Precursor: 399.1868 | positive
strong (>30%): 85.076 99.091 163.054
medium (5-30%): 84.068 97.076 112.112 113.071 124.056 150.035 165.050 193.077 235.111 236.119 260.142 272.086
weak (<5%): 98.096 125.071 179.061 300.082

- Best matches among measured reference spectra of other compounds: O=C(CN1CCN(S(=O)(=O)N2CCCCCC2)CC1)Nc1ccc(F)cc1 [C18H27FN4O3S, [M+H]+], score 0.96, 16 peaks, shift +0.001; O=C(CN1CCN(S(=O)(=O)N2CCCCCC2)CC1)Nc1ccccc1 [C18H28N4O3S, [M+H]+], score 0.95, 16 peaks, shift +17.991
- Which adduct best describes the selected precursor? [M+H]+
- Formula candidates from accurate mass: C18H25ClF2N6 (-0.5 ppm), C18H27FN4O3S (+1.8 ppm), C17H30Cl2F2N4 (-5.1 ppm); 99 CHNOPSFCl formulas within 10 ppm
- So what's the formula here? C18H27FN4O3S
- For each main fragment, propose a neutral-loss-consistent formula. 163.054 C5H11N2O2S+, 99.091 C5H11N2+, 85.076 C4H9N2+
- Connectivity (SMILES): O=C(CN1CCN(S(=O)(=O)N2CCCCCC2)CC1)Nc1cccc(F)c1
- MS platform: Bruker timsTOF Pro 2
- Collision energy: 40 eV
- CCS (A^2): 200.8
